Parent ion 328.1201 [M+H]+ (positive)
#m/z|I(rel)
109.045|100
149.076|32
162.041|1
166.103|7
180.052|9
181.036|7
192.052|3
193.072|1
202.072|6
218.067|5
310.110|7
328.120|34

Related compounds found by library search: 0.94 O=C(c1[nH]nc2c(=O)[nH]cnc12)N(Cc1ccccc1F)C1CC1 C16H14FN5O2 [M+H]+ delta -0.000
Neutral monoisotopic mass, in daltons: 327.1132
What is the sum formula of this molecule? C16H14FN5O2
Characteristic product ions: 109.045 = fluorobenzyl
Enter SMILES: O=C(c1[nH]nc2nc[nH]c(=O)c12)N(Cc1ccccc1F)C1CC1
Which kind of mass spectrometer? Orbitrap ID-X
Energy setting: NCE 20%
